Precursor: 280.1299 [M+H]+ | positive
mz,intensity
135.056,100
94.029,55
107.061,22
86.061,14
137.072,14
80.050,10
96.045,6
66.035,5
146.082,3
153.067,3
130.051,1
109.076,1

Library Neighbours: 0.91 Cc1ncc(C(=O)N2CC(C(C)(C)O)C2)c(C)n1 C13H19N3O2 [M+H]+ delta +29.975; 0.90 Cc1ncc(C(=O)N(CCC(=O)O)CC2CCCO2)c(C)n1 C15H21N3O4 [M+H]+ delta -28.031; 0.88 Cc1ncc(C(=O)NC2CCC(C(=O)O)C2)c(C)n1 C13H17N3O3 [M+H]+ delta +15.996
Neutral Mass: 279.1219
Candidate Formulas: C14H13N7 (-2.2 ppm), C13H17N3O4 (+2.6 ppm), C11H19F2N3OS (+3.3 ppm); 18 CHNOPSFCl formulas within 10 ppm
Formula: C13H17N3O4
Rdbe: 7
Smiles: Cc1ncc(C(=O)N2CCOCC2CC(=O)O)c(C)n1
Instrument: Bruker timsTOF Pro 2
Collision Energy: 40 eV
Ccs: 162.1
